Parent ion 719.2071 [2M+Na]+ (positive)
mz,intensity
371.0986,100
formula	C18H15F3N2O2
instrument	Bruker timsTOF Pro 2
collision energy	stepped 20/40/60 eV
ccs	250.2
